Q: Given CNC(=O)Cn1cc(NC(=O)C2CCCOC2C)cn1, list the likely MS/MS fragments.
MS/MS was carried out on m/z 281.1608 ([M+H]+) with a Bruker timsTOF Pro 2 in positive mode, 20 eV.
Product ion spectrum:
# MZ | Intensity | annotation
155.0929 | 100 | C6H11N4O+
281.1612 | 61 | C13H21N4O3+
99.0808 | 31 | C6H11O+
263.1504 | 19 | C13H19N4O2+
127.0756 | 11 | C7H11O2+
181.0726 | 7 | C7H9N4O2+
181.1089 | 6 | C8H13N4O+
222.1239 | 4 | C11H16N3O2+
